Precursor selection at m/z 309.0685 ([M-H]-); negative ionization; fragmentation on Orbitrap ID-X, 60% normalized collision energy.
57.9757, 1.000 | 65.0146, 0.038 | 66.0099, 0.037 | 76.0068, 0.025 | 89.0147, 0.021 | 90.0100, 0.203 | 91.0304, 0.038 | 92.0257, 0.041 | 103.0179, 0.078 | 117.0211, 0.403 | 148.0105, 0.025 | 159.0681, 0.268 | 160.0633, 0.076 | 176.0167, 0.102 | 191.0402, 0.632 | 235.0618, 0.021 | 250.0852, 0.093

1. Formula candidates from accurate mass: C11H19ClN2O4S (+1.2 ppm), C13H10N8S (+2.8 ppm), C12H12ClFN6O (+4.1 ppm); 33 CHNOPSFCl formulas within 5 ppm
2. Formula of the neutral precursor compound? C13H10N8S
3. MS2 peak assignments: 191.0402 C8H7N4S-; 159.0681 C8H7N4-; 117.0211 C5HN4-
4. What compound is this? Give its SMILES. Cn1c(Sc2ncc(C#N)c(N)n2)nnc1-c1ccncc1
